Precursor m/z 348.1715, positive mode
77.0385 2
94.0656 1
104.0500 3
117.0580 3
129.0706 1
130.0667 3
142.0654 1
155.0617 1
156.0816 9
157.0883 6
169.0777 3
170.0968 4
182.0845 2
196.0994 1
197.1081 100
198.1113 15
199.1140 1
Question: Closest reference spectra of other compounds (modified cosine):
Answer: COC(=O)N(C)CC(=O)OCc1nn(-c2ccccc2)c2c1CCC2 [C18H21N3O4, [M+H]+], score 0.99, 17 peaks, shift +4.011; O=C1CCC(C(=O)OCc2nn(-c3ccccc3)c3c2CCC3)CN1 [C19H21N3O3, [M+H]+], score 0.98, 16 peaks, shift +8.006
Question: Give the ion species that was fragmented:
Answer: [M+H]+
Question: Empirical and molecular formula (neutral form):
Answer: C21H21N3O2
Question: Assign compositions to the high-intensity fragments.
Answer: 197.1081 C13H13N2+
Question: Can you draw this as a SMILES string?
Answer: CC(=O)Nc1ccccc1OCc1nn(-c2ccccc2)c2c1CCC2
Question: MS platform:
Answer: Bruker timsTOF Pro 2
Question: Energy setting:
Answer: 40 eV
Question: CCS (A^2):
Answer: 180.2
